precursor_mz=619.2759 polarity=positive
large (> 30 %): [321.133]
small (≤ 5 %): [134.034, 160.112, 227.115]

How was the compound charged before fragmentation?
[2M+Na]+
Chemical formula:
C16H18N4O2
Structure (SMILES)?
Cc1ccc(N2CCCC(NC(=O)c3cc[nH]n3)C2=O)cc1
Instrument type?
Bruker timsTOF Pro 2
Which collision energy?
60 eV
CCS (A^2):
245.9
